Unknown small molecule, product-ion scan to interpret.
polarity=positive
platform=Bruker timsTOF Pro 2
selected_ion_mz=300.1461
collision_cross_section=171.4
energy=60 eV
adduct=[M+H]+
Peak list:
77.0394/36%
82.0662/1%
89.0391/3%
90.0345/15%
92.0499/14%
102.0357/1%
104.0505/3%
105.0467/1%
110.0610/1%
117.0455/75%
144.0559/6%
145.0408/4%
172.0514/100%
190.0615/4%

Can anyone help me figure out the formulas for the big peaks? 172.0514 C9H6N3O+, 117.0455 C7H5N2+, 92.0499 C6H6N+, 90.0345 C6H4N+, 77.0394 C6H5+. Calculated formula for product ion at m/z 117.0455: C7H5N2+. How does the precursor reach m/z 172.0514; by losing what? C6H12N2O. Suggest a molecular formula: C15H17N5O2. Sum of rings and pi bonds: 10. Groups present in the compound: amide, benzene ring, pyrrolidine. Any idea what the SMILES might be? CC1CN(C(=O)c2ncn(-c3ccccc3)n2)CC1C(N)=O. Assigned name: (3S,4S)-4-methyl-1-(1-phenyl-1H-1,2,4-triazole-3-carbonyl)pyrrolidine-3-carboxamide.
